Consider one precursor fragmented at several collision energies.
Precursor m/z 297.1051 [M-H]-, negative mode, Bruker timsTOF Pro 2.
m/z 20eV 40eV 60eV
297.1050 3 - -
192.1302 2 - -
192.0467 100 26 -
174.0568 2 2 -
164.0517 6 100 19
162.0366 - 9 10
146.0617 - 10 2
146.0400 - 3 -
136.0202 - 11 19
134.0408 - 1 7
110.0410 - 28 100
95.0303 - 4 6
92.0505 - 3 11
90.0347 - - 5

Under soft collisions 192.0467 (C10H7FNO2-) leads; under hard collisions 110.0410 (C6H5FN-) leads.
Formula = C17H15FN2O2
Smiles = O=C(Nc1ccc(F)cc1)C1CC(=O)N(c2ccccc2)C1
Name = N-(4-fluorophenyl)-5-oxo-1-phenylpyrrolidine-3-carboxamide
